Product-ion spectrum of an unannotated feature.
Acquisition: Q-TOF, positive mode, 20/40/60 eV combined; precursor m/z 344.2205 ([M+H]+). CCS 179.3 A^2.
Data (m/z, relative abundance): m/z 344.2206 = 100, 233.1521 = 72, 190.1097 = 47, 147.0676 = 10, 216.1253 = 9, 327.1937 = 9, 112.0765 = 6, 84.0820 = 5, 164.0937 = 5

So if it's [M+H]+, the molecule itself is 344.2205 - 1.0073 = 343.2132 Da.
23 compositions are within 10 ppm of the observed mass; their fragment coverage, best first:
C14H26FN7O2 +0.1 ppm, 100%
C15H30N5O2P -1.4 ppm, 100%
C17H25N7O +3.4 ppm, 100%
C16H30ClN5O -1.9 ppm, 97%
Fragment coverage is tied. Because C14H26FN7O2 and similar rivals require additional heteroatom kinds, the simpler C17H25N7O is chosen (+3.4 ppm; RDBE 9).
The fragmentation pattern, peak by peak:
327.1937 C17H23N6O+, loss of ammonia (H3N)
233.1521 C11H17N6+, loss of C6H9NO
216.1253 C11H14N5+, loss of C6H12N2O
190.1097 C9H12N5+, loss of C8H14N2O
147.0676 C7H7N4+, loss of C10H19N3O
112.0765 C6H10NO+, loss of C11H16N6
84.0820 C5H10N+, loss of C12H16N6O
Taken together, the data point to Cc1nc(N2CCN(C(=O)C3CCCC3N)CC2)c2cnn(C)c2n1 (C17H25N7O).
